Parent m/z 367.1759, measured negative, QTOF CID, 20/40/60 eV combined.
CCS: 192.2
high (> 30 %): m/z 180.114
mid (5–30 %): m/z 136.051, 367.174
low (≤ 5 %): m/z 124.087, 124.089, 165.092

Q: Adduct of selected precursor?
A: [M-H]-
Q: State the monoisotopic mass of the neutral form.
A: 368.1824
Q: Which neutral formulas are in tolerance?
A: C14H29ClN4O5 (+1.4 ppm), C18H23F3N4O (+2.1 ppm), C18H26F2N4S (-3.9 ppm); 59 CHNOPSFCl formulas within 10 ppm
Q: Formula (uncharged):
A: C18H23F3N4O
Q: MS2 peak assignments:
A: 180.114 C9H14N3O-; 136.051 C6H6N3O-
Q: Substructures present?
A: amide; tertiary amine; benzene ring; pyrazole; trifluoromethyl
Q: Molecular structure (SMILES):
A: Cc1nn(C)c(C)c1NC(=O)C(C)N(C)Cc1ccc(C(F)(F)F)cc1
